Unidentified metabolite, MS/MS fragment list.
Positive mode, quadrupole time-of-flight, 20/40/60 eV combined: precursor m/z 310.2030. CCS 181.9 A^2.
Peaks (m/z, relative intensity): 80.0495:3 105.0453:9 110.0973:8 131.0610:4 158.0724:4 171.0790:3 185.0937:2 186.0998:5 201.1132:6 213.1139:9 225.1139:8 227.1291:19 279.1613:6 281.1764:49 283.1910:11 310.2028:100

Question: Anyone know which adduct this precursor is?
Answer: [M+H]+
Question: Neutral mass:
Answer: 309.1953
Question: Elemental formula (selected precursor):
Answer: C18H24N5+
Question: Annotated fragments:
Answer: 283.1910 C17H23N4+, 281.1764 C17H21N4+, 227.1291 C13H15N4+, 213.1139 C12H13N4+, 105.0453 C6H5N2+
Question: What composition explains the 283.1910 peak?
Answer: C17H23N4+
Question: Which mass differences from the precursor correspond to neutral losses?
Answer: CHN (hydrogen cyanide) to 283.1910
Question: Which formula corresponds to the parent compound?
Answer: C18H23N5
Question: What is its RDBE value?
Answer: 10
Question: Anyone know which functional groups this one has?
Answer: secondary amine; aniline nitrogen; pyridine; piperidine; pyrimidine
Question: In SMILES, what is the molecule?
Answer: CCc1cc(N2CCCC3(CNC3)C2)nc(-c2ccncc2)n1
Question: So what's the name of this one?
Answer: 6-[6-ethyl-2-(pyridin-4-yl)pyrimidin-4-yl]-2,6-diazaspiro[3.5]nonane
